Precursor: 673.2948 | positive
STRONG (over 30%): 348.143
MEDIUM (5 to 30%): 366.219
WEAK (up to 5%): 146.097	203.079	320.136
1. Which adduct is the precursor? [2M+Na]+
2. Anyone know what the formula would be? C17H19N5O2
3. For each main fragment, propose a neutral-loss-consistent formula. 348.143 C17H19N5NaO2+
4. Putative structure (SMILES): CCC1(Cn2cc(-c3nc(-c4ccc(C)cc4)no3)nn2)COC1
5. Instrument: Bruker timsTOF Pro 2
6. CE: 20/40/60 eV combined
7. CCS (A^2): 263.2
